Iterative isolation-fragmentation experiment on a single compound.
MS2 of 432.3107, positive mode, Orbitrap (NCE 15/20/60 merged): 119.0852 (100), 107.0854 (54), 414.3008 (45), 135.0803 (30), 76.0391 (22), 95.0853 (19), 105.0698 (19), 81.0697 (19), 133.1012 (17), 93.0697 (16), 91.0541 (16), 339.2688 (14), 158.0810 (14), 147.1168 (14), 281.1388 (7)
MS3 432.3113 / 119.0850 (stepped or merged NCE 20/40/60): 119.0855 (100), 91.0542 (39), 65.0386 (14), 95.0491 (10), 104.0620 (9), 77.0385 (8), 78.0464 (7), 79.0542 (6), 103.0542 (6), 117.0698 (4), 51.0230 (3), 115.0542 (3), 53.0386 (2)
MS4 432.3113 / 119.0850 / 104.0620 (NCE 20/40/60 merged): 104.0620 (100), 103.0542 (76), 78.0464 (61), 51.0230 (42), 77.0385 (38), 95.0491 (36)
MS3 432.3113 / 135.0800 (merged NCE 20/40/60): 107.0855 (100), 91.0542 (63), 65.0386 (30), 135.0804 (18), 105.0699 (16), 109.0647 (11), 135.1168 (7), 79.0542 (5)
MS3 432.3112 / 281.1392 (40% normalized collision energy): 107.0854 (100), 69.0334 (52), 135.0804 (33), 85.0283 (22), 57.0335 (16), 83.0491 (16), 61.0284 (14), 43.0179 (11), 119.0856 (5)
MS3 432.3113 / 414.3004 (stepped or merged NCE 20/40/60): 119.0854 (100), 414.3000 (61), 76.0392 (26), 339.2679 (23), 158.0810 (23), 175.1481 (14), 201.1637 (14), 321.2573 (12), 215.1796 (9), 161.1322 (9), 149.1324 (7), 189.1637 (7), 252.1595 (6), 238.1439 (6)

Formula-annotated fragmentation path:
C26H42NO4+, minus C17H31NO4 gives C9H11+, minus CH3 gives C8H8+
C26H42NO4+, minus C17H31NO3 gives C9H11O+
C26H42NO4+, minus H2O gives C26H40NO3+
ADDUCT: [M+H-H2O]+
FORMULA: C26H43NO5
SMILES: CC(CCC(=O)NCC(=O)O)C1CCC2C3C(O)CC4CC(O)CCC4(C)C3CCC12C
